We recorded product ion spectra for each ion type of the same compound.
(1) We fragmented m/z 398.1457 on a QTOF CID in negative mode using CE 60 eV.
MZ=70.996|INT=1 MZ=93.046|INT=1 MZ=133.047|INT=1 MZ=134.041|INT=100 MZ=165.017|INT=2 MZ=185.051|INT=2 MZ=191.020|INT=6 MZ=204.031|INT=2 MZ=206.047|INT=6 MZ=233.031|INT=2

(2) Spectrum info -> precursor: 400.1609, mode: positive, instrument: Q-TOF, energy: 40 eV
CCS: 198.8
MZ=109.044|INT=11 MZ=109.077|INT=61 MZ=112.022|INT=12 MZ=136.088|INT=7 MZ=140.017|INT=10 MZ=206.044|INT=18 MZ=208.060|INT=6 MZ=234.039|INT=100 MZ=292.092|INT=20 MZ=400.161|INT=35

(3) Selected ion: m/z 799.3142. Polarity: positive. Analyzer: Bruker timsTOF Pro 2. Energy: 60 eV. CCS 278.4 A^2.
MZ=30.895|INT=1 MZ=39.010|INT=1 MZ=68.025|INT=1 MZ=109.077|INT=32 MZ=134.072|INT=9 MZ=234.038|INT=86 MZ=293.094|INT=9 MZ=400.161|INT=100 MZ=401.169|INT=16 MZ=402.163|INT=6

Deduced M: 399.1530 from 398.1457 as [M-H]-, 399.1536 from 400.1609 as [M+H]+, 399.1535 from 799.3142 as [2M+H]+.
Based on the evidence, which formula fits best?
C20H22FN5OS
MS2 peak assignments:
from the [M+H]+ precursor, 292.092 C14H15FN3OS+, 234.039 C12H9FNOS+, 206.044 C11H9FNS+, 140.017 C6H6NOS+, 109.044 C7H6F+
Enter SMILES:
Fc1ccc(Cc2nc(C)c(C(=O)N3CC(N)C(c4ccnn4C)C3)s2)cc1
